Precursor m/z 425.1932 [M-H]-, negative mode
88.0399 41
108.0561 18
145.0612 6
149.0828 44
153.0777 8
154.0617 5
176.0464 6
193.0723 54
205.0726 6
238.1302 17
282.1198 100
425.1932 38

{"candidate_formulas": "C17H31FN2O9 (-2.1 ppm), C21H26N6O4 (-2.5 ppm), C14H31N6O7P (+3.0 ppm), C21H31FN2O4S (+3.8 ppm), C20H33ClF2O5 (+4.7 ppm); 65 CHNOPSFCl formulas within 5 ppm", "formula": "C21H26N6O4", "smiles": "Cc1[nH]c2ccccc2c1CC(NC(=O)C(N)Cc1cnc[nH]1)C(=O)NC(C)C(=O)O", "name": "His-[D-2-ME-Trp]-Ala", "instrument": "Orbitrap ID-X", "collision_energy": "NCE 30%"}
